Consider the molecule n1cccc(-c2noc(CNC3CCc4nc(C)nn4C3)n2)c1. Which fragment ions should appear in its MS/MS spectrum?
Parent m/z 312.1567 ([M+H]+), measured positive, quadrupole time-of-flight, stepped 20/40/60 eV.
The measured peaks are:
68.050 0.05 = C4H6N+
78.034 0.05 = C5H4N+
82.065 0.02 = C5H8N+
93.045 0.04 = C5H5N2+
95.060 0.02 = C5H7N2+
105.045 0.03 = C6H5N2+
110.072 0.07 = C5H8N3+
120.056 0.54 = C6H6N3+
124.087 0.02 = C6H10N3+
134.072 0.05 = C7H8N3+
136.088 0.45 = C7H10N3+
165.114 0.34 = C8H13N4+
312.157 1.00 = C15H18N7O+
CCS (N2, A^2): 169.5
